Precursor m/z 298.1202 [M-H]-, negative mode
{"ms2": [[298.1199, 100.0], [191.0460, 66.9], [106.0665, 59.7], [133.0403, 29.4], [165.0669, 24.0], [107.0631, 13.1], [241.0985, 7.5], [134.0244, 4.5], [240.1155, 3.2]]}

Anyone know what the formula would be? C16H17N3O3. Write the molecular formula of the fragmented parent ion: C16H16N3O3-. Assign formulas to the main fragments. 191.0460 C9H7N2O3-, 165.0669 C8H9N2O2-, 133.0403 C7H5N2O-, 107.0631 C6H7N2-, 106.0665 C7H8N-. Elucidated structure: NC(=O)COc1cccc(NC(=O)c2cc[nH]c2C2CC2)c1. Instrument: Bruker timsTOF Pro 2. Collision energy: 20 eV. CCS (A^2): 176.3.
